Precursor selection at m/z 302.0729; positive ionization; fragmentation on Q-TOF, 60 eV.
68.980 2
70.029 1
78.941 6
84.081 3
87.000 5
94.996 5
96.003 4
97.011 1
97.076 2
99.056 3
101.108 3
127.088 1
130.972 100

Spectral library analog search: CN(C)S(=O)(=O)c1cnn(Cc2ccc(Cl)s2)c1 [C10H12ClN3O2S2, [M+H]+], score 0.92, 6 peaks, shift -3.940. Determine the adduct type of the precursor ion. [M+H]+. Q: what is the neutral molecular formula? C12H16ClN3O2S. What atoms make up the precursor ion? C12H17ClN3O2S+. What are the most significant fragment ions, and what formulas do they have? 130.972 C5H4ClS+, 96.003 C5H4S+, 94.996 C5H3S+. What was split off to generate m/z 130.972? C7H13N3O2. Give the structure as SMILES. NC(=O)N1CCCN(C(=O)Cc2ccc(Cl)s2)CC1.
